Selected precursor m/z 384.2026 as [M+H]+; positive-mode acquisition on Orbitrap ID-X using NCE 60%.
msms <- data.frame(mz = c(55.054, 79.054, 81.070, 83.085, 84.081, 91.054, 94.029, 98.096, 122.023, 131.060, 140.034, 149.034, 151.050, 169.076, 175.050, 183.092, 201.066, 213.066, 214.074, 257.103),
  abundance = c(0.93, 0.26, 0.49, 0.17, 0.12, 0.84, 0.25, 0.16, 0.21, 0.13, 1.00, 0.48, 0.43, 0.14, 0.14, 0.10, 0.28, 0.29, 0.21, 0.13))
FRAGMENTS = 122.023 C6H4NO2+; 94.029 C5H4NO+; 81.070 C6H9+; 79.054 C6H7+; 55.054 C4H7+
DIAGNOSTIC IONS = 84.081 = tetrahydropyridinium (piperidine type)
FORMULA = C20H25N5O3
RDBE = 11
GROUPS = carboxylic acid; amide; pyridine; piperidine
SMILES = CC1CCCN(C(=O)C(Cc2cn(-c3cncc(C(=O)O)c3)nn2)C2CC2)C1
NAME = 5-{4-[2-cyclopropyl-3-(3-methylpiperidin-1-yl)-3-oxopropyl]-1H-1,2,3-triazol-1-yl}pyridine-3-carboxylic acid
